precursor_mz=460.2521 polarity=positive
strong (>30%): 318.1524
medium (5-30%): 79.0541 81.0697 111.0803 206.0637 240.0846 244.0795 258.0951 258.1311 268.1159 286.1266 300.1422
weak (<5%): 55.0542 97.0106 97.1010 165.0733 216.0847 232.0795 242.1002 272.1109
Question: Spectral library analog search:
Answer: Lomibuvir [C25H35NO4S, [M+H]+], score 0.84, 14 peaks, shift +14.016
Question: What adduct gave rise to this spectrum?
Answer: [M+H]+
Question: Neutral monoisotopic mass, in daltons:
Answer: 459.2443
Question: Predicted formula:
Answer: C26H37NO4S
Question: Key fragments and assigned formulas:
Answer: 318.1524 C18H24NO2S+; 300.1422 C18H22NOS+; 286.1266 C17H20NOS+; 268.1159 C17H18NS+; 258.0951 C15H16NOS+; 206.0637 C11H12NOS+; 111.0803 C7H11O+; 81.0697 C6H9+
Question: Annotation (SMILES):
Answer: C1(N(C(=O)C2CCC(C)CC2)c2cc(C3=CCCCC3)sc2C(=O)O)CCC(OC)CC1
Question: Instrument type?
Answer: Orbitrap ID-X
Question: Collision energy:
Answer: merged NCE 15/20/60
